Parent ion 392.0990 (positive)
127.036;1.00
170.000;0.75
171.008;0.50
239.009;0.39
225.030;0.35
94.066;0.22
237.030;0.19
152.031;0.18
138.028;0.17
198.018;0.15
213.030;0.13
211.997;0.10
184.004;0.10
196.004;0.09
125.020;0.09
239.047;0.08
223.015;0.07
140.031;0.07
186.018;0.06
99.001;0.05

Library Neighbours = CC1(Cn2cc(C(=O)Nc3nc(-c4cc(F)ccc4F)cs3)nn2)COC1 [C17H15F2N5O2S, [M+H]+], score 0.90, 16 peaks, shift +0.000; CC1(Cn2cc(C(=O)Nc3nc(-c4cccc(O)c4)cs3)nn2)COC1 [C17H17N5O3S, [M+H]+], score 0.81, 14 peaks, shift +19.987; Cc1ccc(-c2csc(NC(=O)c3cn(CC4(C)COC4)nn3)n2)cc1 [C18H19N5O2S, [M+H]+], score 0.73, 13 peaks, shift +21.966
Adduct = [M+H]+
Neutral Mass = 391.0915
Formula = C17H15F2N5O2S
Fragments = 239.009 C10H5F2N2OS+; 223.015 C10H5F2N2S+; 213.030 C9H7F2N2S+; 198.018 C9H6F2NS+; 196.004 C9H4F2NS+; 99.001 C3H3N2S+
Smiles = CC1(Cn2cc(C(=O)Nc3nc(-c4ccc(F)c(F)c4)cs3)nn2)COC1
Instrument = Bruker timsTOF Pro 2
Collision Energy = 60 eV
Ccs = 196.3
